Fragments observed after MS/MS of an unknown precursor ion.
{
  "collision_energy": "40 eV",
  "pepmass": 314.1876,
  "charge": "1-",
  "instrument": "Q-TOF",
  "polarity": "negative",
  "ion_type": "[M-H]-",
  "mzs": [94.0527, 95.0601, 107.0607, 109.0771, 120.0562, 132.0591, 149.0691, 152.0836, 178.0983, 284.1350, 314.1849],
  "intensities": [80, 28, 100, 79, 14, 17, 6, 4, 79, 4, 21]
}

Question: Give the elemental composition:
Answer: C18H25N3O2
Question: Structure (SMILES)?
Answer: O(C)c1ccc(C(C)C(C)NC(=O)Cc2c(C)n[nH]c2C)cc1
